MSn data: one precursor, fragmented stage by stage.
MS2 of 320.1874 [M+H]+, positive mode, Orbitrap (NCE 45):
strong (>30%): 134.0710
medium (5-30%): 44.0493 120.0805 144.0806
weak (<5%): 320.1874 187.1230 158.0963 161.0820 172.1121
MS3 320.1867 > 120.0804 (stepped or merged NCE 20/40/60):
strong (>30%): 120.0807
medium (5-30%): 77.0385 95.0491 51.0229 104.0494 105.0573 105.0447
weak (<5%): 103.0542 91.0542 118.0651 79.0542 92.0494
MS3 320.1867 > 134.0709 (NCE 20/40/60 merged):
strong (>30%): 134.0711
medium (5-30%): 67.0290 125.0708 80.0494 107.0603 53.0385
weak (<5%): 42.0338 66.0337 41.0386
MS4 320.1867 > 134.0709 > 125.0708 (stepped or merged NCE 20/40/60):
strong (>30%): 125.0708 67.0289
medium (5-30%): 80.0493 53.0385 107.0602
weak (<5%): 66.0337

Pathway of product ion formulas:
C19H22N5+ -(C12H14N2)-> C7H8N3+
FORMULA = C19H21N5
SMILES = Cc1cc(N2CCN(c3nccc4ccccc34)CC2)nc(C)n1
